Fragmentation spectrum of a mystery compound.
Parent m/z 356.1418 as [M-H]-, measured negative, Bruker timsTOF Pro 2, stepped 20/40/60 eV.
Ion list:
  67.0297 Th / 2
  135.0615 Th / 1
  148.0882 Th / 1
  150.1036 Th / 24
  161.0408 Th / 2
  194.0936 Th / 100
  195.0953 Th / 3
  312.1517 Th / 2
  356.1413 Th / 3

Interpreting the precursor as [M-H]- gives M = 356.1418 + 1.0073, i.e. 357.1491 Da.
Taking C19H20FN3O3 from the 66 candidates at 10 ppm (+0.6 ppm error, RDBE 11).
Subformula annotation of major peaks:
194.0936 C9H12N3O2-, loss of C10H7FO
150.1036 C8H12N3-, loss of C11H7FO3
Putative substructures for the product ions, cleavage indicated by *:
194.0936 *N1CCCCC1c1[nH]ncc1C(=O)O
150.1036 *c1cn[nH]c1C1CCCCN1*
The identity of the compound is O=C(O)c1cn[nH]c1C1CCCCN1C(=O)CC=Cc1cccc(F)c1, formula C19H20FN3O3.
